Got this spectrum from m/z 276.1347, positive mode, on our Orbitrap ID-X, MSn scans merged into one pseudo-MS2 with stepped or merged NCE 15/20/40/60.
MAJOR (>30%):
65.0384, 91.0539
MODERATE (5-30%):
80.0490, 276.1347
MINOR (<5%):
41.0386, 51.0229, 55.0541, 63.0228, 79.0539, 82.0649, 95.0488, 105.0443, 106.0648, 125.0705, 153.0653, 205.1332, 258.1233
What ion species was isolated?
[M+H]+
Which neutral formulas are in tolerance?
C14H17N3O3 (+1.6 ppm), C12H19F2N3S (+2.4 ppm), C12H22NO4P (-4.4 ppm), C9H18ClN7O (+4.7 ppm); 9 CHNOPSFCl formulas within 5 ppm
Best-fit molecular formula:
C14H17N3O3
Identify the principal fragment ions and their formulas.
258.1233 C14H16N3O2+, 95.0488 C6H7O+, 91.0539 C7H7+, 80.0490 C5H6N+, 65.0384 C5H5+
Which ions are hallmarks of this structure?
91.0539 = benzyl/tropylium
Predicted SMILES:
NC(=O)C1CCC2CN1C(=O)N2OCc1ccccc1
